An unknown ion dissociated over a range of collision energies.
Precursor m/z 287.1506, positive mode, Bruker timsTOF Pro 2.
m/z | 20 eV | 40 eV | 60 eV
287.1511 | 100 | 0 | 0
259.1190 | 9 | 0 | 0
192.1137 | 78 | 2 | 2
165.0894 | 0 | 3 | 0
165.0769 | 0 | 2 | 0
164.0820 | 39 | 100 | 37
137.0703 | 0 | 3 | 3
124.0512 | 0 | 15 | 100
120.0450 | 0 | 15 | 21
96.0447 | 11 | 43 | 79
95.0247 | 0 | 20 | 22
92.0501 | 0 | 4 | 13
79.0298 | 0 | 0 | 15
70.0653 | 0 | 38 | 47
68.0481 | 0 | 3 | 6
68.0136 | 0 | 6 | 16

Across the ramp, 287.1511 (C15H19N4O2+) is the base peak at the low end and 124.0512 (C5H6N3O+) at the high end.
Ionized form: [M+H]+
For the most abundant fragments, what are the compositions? 192.1137 C10H14N3O+; 164.0820 C8H10N3O+; 124.0512 C5H6N3O+; 120.0450 C7H6NO+; 96.0447 C5H6NO+; 95.0247 C4H3N2O+; 92.0501 C6H6N+; 79.0298 C4H3N2+
Molecular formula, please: C15H18N4O2
Proposed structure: CCOc1cc(N2CCC(Oc3ccncc3)C2)ncn1
